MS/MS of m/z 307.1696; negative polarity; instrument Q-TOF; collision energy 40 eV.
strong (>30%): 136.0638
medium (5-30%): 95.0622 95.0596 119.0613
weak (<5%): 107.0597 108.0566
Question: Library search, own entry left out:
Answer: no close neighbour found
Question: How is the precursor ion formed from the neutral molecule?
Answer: [M-H]-
Question: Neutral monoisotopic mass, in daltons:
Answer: 308.1761
Question: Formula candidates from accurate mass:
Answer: C14H21FN6O (+2.6 ppm), C15H29ClO4 (+4.7 ppm), C15H30Cl2N2 (-5.6 ppm), C11H25FN6OS (-8.4 ppm); 23 CHNOPSFCl formulas within 10 ppm
Question: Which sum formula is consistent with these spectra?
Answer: C14H21FN6O
Question: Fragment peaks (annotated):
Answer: 119.0613 C7H7N2-, 95.0596 C5H7N2-
Question: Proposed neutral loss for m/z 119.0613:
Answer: C7H13FN4O
Question: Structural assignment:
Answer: Cc1n[nH]c(C)c1C1COCCN1Cc1ncnn1CCF
